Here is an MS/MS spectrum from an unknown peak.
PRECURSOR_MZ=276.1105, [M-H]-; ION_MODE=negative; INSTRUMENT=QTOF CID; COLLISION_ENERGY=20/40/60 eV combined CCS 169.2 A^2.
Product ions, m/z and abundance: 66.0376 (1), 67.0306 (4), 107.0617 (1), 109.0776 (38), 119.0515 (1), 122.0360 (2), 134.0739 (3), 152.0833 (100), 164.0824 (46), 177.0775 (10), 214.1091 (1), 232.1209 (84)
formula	C12H15N5O3
rdbe	8
groups	carboxylic acid, amide, pyrazole
smiles	CC(C)c1cc(C(=O)Nc2ccn(CC(=O)O)n2)n[nH]1
name	2-{3-[5-(propan-2-yl)-1H-pyrazole-3-amido]-1H-pyrazol-1-yl}acetic acid
